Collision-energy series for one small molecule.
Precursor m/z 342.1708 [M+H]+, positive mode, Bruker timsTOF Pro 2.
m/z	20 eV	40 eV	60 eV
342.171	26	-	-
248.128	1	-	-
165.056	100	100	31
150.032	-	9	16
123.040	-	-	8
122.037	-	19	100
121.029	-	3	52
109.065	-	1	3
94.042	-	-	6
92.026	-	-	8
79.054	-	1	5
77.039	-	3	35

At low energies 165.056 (C9H9O3+) dominates the spectrum; 122.037 (C7H6O2+) does so at high energies.
1. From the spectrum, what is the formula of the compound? C20H23NO4
2. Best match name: 1-(2,3-dimethoxybenzoyl)-4-phenoxypiperidine
3. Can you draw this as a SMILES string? COc1cccc(C(=O)N2CCC(Oc3ccccc3)CC2)c1OC
